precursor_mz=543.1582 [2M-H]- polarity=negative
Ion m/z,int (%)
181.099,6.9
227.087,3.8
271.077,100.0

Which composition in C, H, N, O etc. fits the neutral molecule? C11H16N2O4S
Give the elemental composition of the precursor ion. C22H31N4O8S2-
Annotated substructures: carboxylic acid, amide, lactam, thioether
Structure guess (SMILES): CN1CC(C(=O)NC2(C(=O)O)CCSC2)CC1=O
Instrument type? Bruker timsTOF Pro 2
Collision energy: 20 eV
CCS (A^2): 229.0
